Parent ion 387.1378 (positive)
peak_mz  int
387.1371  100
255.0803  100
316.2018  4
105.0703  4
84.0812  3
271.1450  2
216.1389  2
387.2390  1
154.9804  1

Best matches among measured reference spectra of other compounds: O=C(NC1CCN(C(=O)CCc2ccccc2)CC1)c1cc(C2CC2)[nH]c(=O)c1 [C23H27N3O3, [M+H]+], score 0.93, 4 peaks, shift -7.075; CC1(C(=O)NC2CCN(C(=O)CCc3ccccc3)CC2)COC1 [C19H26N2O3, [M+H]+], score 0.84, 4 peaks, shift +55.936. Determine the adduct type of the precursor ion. [M+H]+. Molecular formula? C20H22N2O4S. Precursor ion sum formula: C20H23N2O4S+. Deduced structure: O=C(O)c1ccc(C(=O)NC2CCN(C(=O)CCc3ccccc3)CC2)s1. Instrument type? Bruker timsTOF Pro 2. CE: 20 eV. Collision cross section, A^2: 194.3.
